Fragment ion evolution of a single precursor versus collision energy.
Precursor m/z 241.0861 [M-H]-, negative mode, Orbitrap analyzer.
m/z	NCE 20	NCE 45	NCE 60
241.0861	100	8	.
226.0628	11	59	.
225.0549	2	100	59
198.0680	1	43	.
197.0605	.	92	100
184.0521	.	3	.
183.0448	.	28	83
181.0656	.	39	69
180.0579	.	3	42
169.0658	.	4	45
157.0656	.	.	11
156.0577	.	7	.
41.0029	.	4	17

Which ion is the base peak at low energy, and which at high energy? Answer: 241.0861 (C15H13O3-) and 197.0605 (C13H9O2-), respectively.
Fragments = 226.0628 C14H10O3-; 225.0549 C14H9O3-; 198.0680 C13H10O2-; 197.0605 C13H9O2-; 181.0656 C13H9O-; 180.0579 C13H8O-
Formula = C15H14O3
Class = Phenylpropanoids and polyketides > Stilbenes
Smiles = COc1cc(O)cc(C=Cc2cccc(O)c2)c1
Name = Thunalbene
Reported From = Pholidota chinensis
